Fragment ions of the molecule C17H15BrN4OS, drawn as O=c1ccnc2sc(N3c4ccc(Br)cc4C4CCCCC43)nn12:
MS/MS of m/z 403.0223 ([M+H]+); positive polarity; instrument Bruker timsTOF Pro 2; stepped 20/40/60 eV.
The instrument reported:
Tall: m/z 403.022 [C17H16BrN4OS+]
Medium: m/z 143.073,168.071,170.097 [C12H12N+],171.104 [C12H13N+],195.092,207.976 [C9H7BrN+],261.004,275.018,276.025 [C15H6N3OS+]
Short: m/z 130.066,183.977,196.099,197.107,250.023 [C12H13BrN+],260.000
